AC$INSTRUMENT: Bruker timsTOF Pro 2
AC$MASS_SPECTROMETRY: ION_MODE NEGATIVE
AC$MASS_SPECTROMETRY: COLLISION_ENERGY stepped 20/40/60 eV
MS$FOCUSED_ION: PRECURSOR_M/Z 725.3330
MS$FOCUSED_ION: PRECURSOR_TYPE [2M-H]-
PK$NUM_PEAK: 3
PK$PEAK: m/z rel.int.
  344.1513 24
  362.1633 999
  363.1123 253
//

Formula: C20H21N5O2
Smiles: CCc1n[nH]c(-c2ccccc2NC(=O)c2ccc(CNC(C)=O)cc2)n1
Name: 4-(acetamidomethyl)-N-[2-(3-ethyl-1H-1,2,4-triazol-5-yl)phenyl]benzamide
